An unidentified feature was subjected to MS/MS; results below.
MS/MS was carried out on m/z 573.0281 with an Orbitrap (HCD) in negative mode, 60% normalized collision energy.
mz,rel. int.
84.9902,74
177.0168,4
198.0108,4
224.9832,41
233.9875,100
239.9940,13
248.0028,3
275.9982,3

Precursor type [M-H]-; M(neutral) = 573.0281 + 1.0073 = 574.0354 Da.
Mass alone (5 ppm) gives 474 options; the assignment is C24H19Cl2F3N2O5S, error +1.7 ppm, RDBE 14.
Fragments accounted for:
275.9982 C14H8Cl2NO-, loss of C10H10F3NO4S
198.0108 C12H5ClN-, loss of C12H13ClF3NO5S
84.9902 CF3O-, loss of C23H18Cl2N2O4S
Matched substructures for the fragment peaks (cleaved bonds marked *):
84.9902 *OC(F)(F)F
Name: Anticancer agent 7; Formula: C24H19Cl2F3N2O5S; SMILES: C1OCC(n2c3ccc(Cl)cc3c3cc(Cl)ccc32)C(O)C1NS(=O)(=O)c1ccc(OC(F)(F)F)cc1
